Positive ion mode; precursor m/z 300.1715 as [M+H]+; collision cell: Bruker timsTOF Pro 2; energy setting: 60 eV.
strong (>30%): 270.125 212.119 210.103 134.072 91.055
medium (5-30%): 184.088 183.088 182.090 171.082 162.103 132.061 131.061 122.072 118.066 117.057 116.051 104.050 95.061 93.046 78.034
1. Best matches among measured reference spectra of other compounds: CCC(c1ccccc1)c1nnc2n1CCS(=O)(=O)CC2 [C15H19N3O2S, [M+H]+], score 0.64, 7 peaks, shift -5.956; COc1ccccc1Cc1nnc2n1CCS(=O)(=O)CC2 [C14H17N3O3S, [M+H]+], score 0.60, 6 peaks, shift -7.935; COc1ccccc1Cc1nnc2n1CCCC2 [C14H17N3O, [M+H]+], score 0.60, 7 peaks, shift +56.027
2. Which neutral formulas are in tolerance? C12H24F3N3S (-0.3 ppm), C15H26NO3P (-2.7 ppm), C17H21N3O2 (+2.8 ppm), C11H23F2N3O4 (-4.8 ppm), C13H27ClFNO3 (-7.1 ppm); 21 CHNOPSFCl formulas within 10 ppm
3. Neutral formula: C17H21N3O2
4. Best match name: methyl 3-(1-phenylpropyl)-5H,6H,7H,8H-[1,2,4]triazolo[4,3-a]pyridine-7-carboxylate
5. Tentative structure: CCC(c1ccccc1)c1nnc2n1CCC(C(=O)OC)C2
